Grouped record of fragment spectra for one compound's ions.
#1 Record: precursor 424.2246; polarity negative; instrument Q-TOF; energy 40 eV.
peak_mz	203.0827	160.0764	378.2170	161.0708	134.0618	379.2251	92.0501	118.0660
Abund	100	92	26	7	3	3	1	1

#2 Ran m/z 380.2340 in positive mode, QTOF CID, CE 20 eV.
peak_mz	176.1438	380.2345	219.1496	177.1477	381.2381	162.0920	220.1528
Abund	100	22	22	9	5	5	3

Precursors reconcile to 379.2264 from 424.2246 as [M+HCOO]-; 379.2267 from 380.2340 as [M+H]+.
formula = C23H29N3O2
fragments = from the [M+HCOO]- precursor, 378.2170 C23H28N3O2-; 203.0827 C11H11N2O2-; 161.0708 C9H9N2O-; 160.0764 C10H10NO-; 134.0618 C8H8NO-
smiles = CC(=O)Nc1cccc(C(C)NC(=O)N2CCC(Cc3ccccc3)CC2)c1
